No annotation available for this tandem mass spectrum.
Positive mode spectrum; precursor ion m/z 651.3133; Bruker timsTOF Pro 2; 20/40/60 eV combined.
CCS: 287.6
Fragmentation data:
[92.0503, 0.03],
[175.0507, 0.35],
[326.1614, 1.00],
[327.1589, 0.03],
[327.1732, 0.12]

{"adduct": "[2M+H]+", "formula": "C17H19N5O2", "smiles": "Cn1ccnc1C1CCN(C(=O)c2ccc3c(c2)[nH]c(=O)n3C)C1"}
